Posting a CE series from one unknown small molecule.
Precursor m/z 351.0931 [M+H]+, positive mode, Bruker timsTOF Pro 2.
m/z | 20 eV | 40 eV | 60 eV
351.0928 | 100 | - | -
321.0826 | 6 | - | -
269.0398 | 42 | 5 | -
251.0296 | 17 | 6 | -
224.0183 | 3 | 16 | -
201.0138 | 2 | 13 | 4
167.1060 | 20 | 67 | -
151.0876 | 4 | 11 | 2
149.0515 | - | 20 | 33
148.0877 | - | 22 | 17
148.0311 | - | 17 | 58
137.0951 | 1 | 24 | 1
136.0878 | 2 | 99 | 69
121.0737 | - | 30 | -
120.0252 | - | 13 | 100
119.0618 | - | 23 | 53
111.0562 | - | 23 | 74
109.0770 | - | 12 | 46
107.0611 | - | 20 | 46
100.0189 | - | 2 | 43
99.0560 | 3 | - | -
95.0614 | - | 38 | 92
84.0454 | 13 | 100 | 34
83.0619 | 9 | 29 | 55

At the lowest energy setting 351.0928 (C15H16FN4O3S+) is the base peak; at the highest, 120.0252 (C7H3FN+) is.
1. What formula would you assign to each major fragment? 269.0398 C11H10FN2O3S+; 251.0296 C11H8FN2O2S+; 224.0183 C10H7FNO2S+; 120.0252 C7H3FN+; 84.0454 C4H6NO+; 83.0619 C4H7N2+
2. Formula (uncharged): C15H15FN4O3S
3. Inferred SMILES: Cn1cc(C2OCCC2NS(=O)(=O)c2cccc(F)c2C#N)cn1
